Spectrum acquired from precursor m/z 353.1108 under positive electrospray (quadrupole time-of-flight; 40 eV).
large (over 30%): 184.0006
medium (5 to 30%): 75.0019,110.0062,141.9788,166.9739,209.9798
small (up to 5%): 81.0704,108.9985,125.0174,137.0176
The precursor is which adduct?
[M+H]+
Key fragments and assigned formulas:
209.9798 C7H4N3OS2+, 184.0006 C6H6N3S2+, 166.9739 C6H3N2S2+
The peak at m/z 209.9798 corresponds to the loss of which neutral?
C8H17NO
Formula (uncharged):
C15H20N4O2S2
Best-matching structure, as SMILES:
CCOC1CC(CCNC(=O)Nc2nnc(-c3ccsc3)s2)C1
